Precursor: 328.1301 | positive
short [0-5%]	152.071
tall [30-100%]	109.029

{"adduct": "[M+H]+", "formula": "C17H17N3O4", "smiles": "COc1cccc(-c2noc(C(C)NC(=O)c3ccoc3C)n2)c1", "instrument": "Bruker timsTOF Pro 2", "collision_energy": "stepped 20/40/60 eV", "ccs": "178.3"}
